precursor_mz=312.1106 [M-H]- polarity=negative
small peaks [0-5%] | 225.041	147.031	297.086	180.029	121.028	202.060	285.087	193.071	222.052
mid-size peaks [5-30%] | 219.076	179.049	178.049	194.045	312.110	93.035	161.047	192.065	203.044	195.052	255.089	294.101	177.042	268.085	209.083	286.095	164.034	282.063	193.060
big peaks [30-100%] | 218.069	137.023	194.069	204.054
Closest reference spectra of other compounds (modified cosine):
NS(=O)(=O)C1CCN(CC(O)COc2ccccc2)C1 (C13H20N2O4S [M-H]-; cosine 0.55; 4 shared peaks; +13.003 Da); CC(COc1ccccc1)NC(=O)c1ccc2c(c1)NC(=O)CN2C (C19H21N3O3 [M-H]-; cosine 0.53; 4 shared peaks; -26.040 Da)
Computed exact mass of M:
313.1175
Which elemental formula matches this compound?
C15H15N5O3
Assign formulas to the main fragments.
294.101 C15H12N5O2-; 268.085 C13H10N5O2-; 218.069 C9H8N5O2-; 204.054 C8H6N5O2-; 194.069 C7H8N5O2-; 177.042 C7H5N4O2-; 161.047 C7H5N4O-; 93.035 C6H5O-
Losses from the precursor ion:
H2O (water) to 294.101
Structural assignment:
c1cccc(N2CCn3c2nc2c3c(=O)n(C)c(=O)n2C)c1O
What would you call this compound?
8-(2-hydroxyphenyl)-1,3-dimethyl-1H,2H,3H,4H,6H,7H,8H-imidazo[1,2-g]purine-2,4-dione
MS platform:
Bruker timsTOF Pro 2
Energy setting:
40 eV
CCS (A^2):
174.4
